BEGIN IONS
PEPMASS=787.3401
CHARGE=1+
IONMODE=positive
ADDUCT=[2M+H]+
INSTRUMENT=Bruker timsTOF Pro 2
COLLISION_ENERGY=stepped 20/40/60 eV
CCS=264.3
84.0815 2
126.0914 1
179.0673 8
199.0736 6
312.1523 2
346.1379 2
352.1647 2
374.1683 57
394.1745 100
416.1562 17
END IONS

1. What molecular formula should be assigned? C20H22F3N3O2
2. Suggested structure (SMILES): c1cc(C(F)(F)F)cc(C2(c3noc(C4(C)CCN(C(C)=O)C4)n3)CCC2)c1
